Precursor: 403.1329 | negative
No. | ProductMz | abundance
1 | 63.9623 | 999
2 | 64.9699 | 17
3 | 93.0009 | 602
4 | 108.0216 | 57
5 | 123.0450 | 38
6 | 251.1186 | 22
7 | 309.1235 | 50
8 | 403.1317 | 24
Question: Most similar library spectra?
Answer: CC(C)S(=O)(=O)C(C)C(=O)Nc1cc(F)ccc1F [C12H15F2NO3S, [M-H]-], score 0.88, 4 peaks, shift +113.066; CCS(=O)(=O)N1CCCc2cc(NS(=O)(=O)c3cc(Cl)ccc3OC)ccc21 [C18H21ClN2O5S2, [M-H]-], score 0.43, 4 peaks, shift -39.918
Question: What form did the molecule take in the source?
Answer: [M-H]-
Question: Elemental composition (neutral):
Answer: C20H24N2O5S
Question: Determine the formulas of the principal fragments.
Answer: 108.0216 C6H4O2-; 93.0009 C2H5O2S-; 63.9623 O2S-
Question: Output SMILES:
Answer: CCS(=O)(=O)N1CCCc2cc(NC(=O)COc3ccccc3OC)ccc21
Question: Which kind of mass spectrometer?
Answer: Orbitrap ID-X, MSn scans merged into one pseudo-MS2
Question: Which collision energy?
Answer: NCE 15/20/40/60 merged
